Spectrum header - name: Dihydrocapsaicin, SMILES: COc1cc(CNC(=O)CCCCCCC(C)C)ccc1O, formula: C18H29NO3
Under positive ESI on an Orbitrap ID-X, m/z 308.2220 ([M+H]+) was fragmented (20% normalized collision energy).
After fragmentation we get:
  (137.0596,100)
  (184.1699,5)
